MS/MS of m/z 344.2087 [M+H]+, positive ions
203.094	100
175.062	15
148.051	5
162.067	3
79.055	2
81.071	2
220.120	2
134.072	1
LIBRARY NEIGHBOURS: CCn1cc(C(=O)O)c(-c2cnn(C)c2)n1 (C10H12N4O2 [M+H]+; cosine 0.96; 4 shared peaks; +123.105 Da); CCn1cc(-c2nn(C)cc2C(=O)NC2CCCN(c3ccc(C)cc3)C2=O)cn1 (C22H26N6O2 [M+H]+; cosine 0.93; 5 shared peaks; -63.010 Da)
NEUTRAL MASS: 343.2008
FORMULA: C18H25N5O2
FRAGMENTS: 203.094 C10H11N4O+, 175.062 C8H7N4O+, 148.051 C7H6N3O+
SMILES: CCn1cc(-c2nn(C)cc2C(=O)NC2CCOC3(CCC3)C2)cn1
INSTRUMENT: Bruker timsTOF Pro 2
COLLISION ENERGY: 40 eV
CCS: 195.9
